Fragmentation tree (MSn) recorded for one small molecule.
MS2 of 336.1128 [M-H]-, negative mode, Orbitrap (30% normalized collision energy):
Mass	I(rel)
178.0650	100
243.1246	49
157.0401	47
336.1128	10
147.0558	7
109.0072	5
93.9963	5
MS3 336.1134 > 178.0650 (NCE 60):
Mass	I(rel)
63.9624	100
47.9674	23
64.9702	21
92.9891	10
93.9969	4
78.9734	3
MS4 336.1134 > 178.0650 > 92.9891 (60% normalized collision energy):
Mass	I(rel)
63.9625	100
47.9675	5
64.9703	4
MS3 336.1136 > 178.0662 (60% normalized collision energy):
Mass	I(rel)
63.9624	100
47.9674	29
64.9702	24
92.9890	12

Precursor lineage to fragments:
C14H18N5O3S- -(C9H6N2O)-> C5H12N3O2S- -(C4H9N2)-> CH3NO2S-
formula	C14H19N5O3S
smiles	CNS(=O)(=O)N1CCN(C(=O)Cc2c[nH]c3ncccc23)CC1
